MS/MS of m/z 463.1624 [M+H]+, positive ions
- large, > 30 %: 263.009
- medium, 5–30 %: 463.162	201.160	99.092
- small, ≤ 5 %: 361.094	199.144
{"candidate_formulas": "C25H18N8O2 (-0.3 ppm), C24H28ClFN2O2S (+1.6 ppm), C20H26F4N4S2 (+3.5 ppm); 148 CHNOPSFCl formulas within 5 ppm", "formula": "C24H28ClFN2O2S", "precursor_ion": "C24H29ClFN2O2S+", "smiles": "Fc1ccc2c(c1)Sc1ccc(Cl)cc1CC2N1CCN(CCC2OCCCO2)CC1", "instrument": "Orbitrap ID-X", "collision_energy": "20% (normalized)"}
